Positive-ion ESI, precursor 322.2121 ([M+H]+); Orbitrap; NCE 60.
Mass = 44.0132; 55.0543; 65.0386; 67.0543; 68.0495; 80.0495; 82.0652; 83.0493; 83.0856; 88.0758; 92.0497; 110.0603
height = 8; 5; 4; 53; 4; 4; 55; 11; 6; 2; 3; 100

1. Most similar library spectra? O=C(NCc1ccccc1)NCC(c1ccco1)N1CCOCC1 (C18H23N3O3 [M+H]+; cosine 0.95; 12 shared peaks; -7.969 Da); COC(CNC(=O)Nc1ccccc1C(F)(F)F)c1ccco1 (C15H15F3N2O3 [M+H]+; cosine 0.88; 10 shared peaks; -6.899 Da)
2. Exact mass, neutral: 321.2052
3. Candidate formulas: C17H27N3O3 (-1.3 ppm), C12H28ClN7O (+1.4 ppm), C11H28N7O2P (+1.9 ppm), C10H24FN9O2 (+3.5 ppm), C14H28FN3O4 (-4.9 ppm); 8 CHNOPSFCl formulas within 5 ppm
4. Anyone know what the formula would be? C17H27N3O3
5. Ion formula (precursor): C17H28N3O3+
6. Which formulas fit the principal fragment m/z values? 110.0603 C6H8NO+, 83.0856 C6H11+, 83.0493 C5H7O+, 82.0652 C5H8N+, 67.0543 C5H7+, 65.0386 C5H5+, 55.0543 C4H7+, 44.0132 CH2NO+
7. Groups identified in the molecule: tertiary amine; urea; morpholine; furan
8. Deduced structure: O=C(NCC(c1ccco1)N1CCOCC1)NC1CCCCC1
